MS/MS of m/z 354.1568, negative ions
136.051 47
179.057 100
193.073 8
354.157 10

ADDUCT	[M-H]-
NEUTRAL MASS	355.1644
FORMULA	C18H21N5O3
SMILES	CC(C)c1ccc(NC(=O)Cn2cnc3c2c(=O)n(C)c(=O)n3C)cc1
INSTRUMENT	Orbitrap ID-X
COLLISION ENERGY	NCE 30%
